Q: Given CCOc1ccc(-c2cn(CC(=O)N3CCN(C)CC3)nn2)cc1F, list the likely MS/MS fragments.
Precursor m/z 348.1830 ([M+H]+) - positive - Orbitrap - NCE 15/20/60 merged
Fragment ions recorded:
strong: [44.049 [C2H6N+], 56.049 [C3H6N+], 57.057 [C3H7N+], 58.065 [C3H8N+], 70.065 [C4H8N+], 98.084 [C5H10N2+], 99.092 [C5H11N2+], 125.040 [C7H6FO+], 141.102 [C7H13N2O+], 153.071, 320.177, 348.183 [C17H23FN5O2+]]
medium: [42.034 [C2H4N+], 68.049 [C4H6N+], 69.057 [C4H7N+], 82.065 [C5H8N+], 101.107 [C5H13N2+], 137.040 [C8H6FO+], 150.035, 277.135]
